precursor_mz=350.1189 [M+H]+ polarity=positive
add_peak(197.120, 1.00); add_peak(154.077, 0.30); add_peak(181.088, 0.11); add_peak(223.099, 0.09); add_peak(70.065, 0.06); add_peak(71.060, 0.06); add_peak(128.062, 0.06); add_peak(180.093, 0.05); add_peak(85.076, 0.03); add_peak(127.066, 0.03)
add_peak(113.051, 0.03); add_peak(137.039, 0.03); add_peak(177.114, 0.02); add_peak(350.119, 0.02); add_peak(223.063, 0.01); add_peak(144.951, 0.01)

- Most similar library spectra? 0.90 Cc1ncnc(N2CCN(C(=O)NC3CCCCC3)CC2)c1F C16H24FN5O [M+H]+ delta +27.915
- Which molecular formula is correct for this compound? C16H17ClFN5O
- Assign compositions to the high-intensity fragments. 197.120 C9H14FN4+, 181.088 C8H10FN4+, 154.077 C7H9FN3+
- Tentative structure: Cc1ncnc(N2CCN(C(=O)Nc3ccccc3Cl)CC2)c1F
- Instrument: Orbitrap ID-X
- Collision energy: 45% (normalized)
